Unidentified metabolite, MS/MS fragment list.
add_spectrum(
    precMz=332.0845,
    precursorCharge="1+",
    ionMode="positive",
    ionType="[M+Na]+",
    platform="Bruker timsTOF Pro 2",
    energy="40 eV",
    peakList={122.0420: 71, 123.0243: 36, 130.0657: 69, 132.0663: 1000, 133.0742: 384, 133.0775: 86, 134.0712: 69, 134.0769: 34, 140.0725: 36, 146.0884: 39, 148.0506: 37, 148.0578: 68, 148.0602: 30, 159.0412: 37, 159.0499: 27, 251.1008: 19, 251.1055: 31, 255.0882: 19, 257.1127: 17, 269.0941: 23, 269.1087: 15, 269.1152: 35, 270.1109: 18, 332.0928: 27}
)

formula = C14H16FN3O2S
smiles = CC(C)n1cnc(S(=O)(=O)N2CCc3cccc(F)c32)c1
